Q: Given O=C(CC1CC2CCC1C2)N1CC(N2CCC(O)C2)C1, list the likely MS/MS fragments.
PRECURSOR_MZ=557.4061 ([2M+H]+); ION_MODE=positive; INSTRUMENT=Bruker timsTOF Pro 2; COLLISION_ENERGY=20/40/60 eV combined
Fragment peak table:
126.092 / 0.14 <C7H12NO+>; 143.119 / 0.05 <C7H15N2O+>;
279.208 / 1.00 <C16H27N2O2+>
CCS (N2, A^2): 239.5
